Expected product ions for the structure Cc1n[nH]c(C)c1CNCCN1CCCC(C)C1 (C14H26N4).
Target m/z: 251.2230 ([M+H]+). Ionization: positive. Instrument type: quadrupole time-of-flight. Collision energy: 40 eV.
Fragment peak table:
+++ (over 30%) | 109.077 [C6H9N2+], 126.129 [C8H16N+]
++ (5 to 30%) | 143.155 [C8H19N2+]
+ (up to 5%) | 100.113 [C6H14N+]
